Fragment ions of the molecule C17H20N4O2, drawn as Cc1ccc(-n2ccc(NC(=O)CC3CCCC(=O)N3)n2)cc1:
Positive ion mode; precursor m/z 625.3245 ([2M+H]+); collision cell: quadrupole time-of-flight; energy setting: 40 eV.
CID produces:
98.0605, 0.038
140.0712, 0.031
174.1030, 0.587
198.1032, 0.039
216.1140, 0.626
295.1565, 0.044
313.1663, 1.000
